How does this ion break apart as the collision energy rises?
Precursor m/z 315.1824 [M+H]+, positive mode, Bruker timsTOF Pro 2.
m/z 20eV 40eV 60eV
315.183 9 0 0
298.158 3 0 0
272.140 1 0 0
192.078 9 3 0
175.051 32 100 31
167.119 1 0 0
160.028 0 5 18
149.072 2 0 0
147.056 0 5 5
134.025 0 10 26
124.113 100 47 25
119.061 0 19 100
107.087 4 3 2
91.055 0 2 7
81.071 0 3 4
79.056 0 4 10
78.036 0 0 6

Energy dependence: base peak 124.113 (C8H14N+) at low CE -> 119.061 (C7H7N2+) at high CE.
Annotate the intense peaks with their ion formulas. 175.051 C9H7N2O2+; 160.028 C8H4N2O2+; 134.025 C7H4NO2+; 124.113 C8H14N+; 119.061 C7H7N2+. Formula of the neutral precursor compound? C17H22N4O2. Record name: N-{1-aminospiro[2.5]octan-6-yl}-3-(1-methyl-1H-pyrazol-4-yl)furan-2-carboxamide. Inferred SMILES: Cn1cc(-c2ccoc2C(=O)NC2CCC3(CC2)CC3N)cn1.
